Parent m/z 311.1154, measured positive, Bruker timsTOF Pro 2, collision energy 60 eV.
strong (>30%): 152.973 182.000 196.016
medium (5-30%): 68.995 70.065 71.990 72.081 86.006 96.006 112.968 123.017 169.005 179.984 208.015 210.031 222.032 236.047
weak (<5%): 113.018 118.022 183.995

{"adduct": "[M+H]+", "neutral_mass": "310.1075", "precursor_ion": "C11H18F3N4OS+", "formula": "C11H17F3N4OS", "rdbe": "4", "groups": "alcohol; tertiary amine; aniline nitrogen; trifluoromethyl", "smiles": "OCCCN1CCCN(c2nnc(C(F)(F)F)s2)CC1"}
